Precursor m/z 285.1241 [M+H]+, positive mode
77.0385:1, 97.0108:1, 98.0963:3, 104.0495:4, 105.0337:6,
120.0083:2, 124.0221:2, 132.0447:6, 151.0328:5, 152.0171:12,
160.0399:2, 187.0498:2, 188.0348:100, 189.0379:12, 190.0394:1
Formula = C16H16N2O3
Fragments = 188.0348 C10H6NO3+, 132.0447 C8H6NO+, 105.0337 C7H5O+, 104.0495 C7H6N+
Rdbe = 10
Name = 3-{2-azabicyclo[2.2.1]heptane-2-carbonyl}-6-(furan-2-yl)-1,2-dihydropyridin-2-one
Smiles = O=C(c1ccc(-c2ccco2)[nH]c1=O)N1CC2CCC1C2
Instrument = Bruker timsTOF Pro 2
Collision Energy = 40 eV
Ccs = 163.4
